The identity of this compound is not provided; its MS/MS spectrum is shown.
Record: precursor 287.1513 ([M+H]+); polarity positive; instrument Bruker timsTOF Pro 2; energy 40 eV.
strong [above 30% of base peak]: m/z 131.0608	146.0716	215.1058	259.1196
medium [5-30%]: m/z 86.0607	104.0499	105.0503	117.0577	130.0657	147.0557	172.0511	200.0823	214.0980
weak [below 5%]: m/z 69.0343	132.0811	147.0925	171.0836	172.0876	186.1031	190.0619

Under [M+H]+, neutral M equals 287.1513 - 1.0073 = 286.1440 Da.
Filtering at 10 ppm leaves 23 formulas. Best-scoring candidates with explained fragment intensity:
C8H18N10S +1.3 ppm, 39%
C15H18N4O2 +3.7 ppm, 94%
C10H16F2N8 -9.0 ppm, 43%
C8H15FN10O +9.1 ppm, 74%
The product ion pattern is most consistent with C15H18N4O2 (mass error +3.7 ppm, RDBE 9).
Assigned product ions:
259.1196 C13H15N4O2+, loss of ethylene (C2H4)
214.0980 C12H12N3O+, loss of C3H7NO
200.0823 C11H10N3O+, loss of C4H9NO
146.0716 C8H8N3+, loss of C7H11NO2
86.0607 C4H8NO+, loss of C11H11N3O
So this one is 2-methyl-2-{3-[1-(pyridin-4-yl)cyclobutyl]-1,2,4-oxadiazol-5-yl}propanamide, C15H18N4O2, with SMILES CC(C)(C(N)=O)c1nc(C2(c3ccncc3)CCC2)no1.
